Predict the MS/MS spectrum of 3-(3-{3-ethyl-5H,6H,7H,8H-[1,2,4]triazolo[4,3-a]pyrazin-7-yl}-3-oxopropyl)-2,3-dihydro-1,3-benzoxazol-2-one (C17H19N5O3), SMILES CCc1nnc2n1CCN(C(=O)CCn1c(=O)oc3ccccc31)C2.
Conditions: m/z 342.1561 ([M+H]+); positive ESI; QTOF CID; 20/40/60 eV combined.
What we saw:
342.157 100
153.114 36
148.040 29
207.125 15
110.072 12
77.039 11
176.094 5
136.040 5
